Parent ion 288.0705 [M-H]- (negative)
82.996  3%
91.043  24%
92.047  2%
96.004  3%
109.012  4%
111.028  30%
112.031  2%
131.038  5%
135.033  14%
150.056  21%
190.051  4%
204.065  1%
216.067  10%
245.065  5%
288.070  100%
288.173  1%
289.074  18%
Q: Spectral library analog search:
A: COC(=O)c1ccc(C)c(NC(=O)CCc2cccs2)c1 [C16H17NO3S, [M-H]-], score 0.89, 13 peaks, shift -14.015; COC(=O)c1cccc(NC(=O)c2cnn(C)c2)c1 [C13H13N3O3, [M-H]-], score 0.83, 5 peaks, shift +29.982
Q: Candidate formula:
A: C15H15NO3S
Q: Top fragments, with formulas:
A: 150.056 C8H8NO2-; 111.028 C6H7S-; 91.043 C6H5N-
Q: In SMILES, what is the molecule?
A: COC(=O)c1cccc(NC(=O)CCc2cccs2)c1
Q: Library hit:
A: methyl 3-[3-(thiophen-2-yl)propanamido]benzoate
Q: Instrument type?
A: Bruker timsTOF Pro 2
Q: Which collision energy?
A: stepped 20/40/60 eV
Q: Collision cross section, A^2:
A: 173.2
